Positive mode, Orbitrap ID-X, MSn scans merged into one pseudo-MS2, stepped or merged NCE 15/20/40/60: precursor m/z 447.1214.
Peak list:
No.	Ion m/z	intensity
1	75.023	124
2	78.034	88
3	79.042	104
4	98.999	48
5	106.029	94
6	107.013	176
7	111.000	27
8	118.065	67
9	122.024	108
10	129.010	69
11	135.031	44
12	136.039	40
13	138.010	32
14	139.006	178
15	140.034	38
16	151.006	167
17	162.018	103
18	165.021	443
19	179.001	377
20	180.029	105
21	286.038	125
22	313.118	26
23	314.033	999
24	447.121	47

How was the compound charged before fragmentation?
[M+H]+
Give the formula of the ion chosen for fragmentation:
C24H20ClN4O3+
Write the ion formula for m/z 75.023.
C6H3+
Mass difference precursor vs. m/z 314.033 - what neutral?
C9H11N
What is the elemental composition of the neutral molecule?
C24H19ClN4O3
How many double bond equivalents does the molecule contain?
17
Q: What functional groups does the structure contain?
amide, benzene ring, pyridine, aryl chloride
Which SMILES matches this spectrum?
O=C(Cn1cccc(-c2nc(-c3ccc(Cl)cc3)no2)c1=O)N1CCCc2ccccc21
